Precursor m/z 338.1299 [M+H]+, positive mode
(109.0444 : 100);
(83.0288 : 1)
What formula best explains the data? C19H16FN3O2. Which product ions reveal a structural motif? 109.0444 = fluorobenzyl. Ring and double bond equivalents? 13. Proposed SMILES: CN(C(=O)c1ccc(=O)n(Cc2ccc(F)cc2)n1)c1ccccc1. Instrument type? Orbitrap ID-X. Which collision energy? NCE 60.
